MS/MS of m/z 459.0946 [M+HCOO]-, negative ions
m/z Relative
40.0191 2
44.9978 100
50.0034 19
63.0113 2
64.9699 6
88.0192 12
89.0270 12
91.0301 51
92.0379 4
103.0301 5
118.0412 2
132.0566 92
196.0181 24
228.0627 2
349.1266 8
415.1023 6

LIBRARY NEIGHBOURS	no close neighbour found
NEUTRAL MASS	414.0962
FORMULA	C20H16F2N4O2S
FRAGMENTS	196.0181 C7H6N3O2S-; 132.0566 C7H6N3-; 103.0301 C6H3N2-; 64.9699 HO2S-
GROUPS	aniline nitrogen, sulfonamide, benzene ring, pyridine, aryl fluoride
SMILES	Cc1nnc2ccc(S(=O)(=O)N(Cc3ccccc3)c3cc(F)cc(F)c3)cn12
INSTRUMENT	Orbitrap ID-X, MSn scans merged into one pseudo-MS2
COLLISION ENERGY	stepped or merged NCE 15/20/40/60
